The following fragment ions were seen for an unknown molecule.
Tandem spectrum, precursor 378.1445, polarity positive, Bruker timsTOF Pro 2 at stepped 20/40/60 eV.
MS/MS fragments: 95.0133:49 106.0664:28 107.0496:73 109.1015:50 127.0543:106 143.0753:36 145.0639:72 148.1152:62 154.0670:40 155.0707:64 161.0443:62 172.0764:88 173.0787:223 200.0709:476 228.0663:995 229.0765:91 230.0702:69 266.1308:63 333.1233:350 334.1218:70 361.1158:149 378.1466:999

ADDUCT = [M+H]+
FORMULA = C21H19N3O4
SMILES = c1cc(C)c(NC(=O)c2ccco2)cc1C(=O)Nc1ccc(CC(N)=O)cc1
